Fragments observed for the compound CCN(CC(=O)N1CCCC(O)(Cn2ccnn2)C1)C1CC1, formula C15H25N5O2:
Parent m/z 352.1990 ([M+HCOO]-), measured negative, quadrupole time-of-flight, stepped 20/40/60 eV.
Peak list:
mass=165.115;height=100,mass=306.191;height=24,mass=234.123;height=19,mass=68.024;height=18,mass=167.083;height=12,mass=280.091;height=9,mass=69.032;height=8,mass=306.148;height=8
CCS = 182.2
